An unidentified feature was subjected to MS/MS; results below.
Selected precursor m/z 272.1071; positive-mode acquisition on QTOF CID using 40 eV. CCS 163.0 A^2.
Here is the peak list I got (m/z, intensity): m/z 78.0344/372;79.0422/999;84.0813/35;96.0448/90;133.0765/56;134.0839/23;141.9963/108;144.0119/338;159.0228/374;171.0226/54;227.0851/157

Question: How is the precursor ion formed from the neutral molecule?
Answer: [M+H]+
Question: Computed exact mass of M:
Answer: 271.0991
Question: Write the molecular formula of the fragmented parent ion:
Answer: C11H18N3O3S+
Question: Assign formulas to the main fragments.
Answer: 159.0228 C5H7N2O2S+, 79.0422 C5H5N+, 78.0344 C5H4N+
Question: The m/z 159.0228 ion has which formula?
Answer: C5H7N2O2S+
Question: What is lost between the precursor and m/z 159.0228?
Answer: C6H11NO
Question: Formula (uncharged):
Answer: C11H17N3O3S
Question: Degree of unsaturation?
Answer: 5
Question: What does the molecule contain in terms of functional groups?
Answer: amide, sulfonamide, pyridine
Question: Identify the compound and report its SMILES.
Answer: CCC(C)C(NS(=O)(=O)c1cccnc1)C(N)=O
